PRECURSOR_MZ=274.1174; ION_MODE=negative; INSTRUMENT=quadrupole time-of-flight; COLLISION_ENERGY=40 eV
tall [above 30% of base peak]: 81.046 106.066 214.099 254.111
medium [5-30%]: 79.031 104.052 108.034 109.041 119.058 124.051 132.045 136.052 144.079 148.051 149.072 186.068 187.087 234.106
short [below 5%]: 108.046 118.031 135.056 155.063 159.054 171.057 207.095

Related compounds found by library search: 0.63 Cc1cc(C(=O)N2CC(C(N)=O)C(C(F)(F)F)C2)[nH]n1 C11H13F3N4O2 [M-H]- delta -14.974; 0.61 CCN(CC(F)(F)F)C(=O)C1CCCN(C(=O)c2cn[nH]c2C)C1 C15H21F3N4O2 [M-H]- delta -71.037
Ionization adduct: [M-H]-
Formulas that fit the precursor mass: C12H16F3N3O (+0.5 ppm), C9H18ClN7O (-5.3 ppm), C6H19ClFN7O2 (-9.5 ppm); 16 CHNOPSFCl formulas within 10 ppm
Formula: C12H16F3N3O
Annotation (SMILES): Cc1c[nH]nc1C(=O)N1CCC(CC(F)(F)F)CC1
